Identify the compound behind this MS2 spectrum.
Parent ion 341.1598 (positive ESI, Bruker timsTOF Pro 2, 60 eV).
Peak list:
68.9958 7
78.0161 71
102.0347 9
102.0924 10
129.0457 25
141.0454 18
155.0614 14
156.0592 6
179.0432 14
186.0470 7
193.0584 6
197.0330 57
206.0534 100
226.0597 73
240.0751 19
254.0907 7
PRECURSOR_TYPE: [M+H]+
Proposed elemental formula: C16H19F3N4O
What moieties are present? alcohol, tertiary amine, aniline nitrogen, benzene ring, pyrimidine, trifluoromethyl
Connectivity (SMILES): OCCN1CCCN(c2nc(C(F)(F)F)nc3ccccc23)CC1
Name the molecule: 2-{4-[2-(trifluoromethyl)quinazolin-4-yl]-1,4-diazepan-1-yl}ethan-1-ol
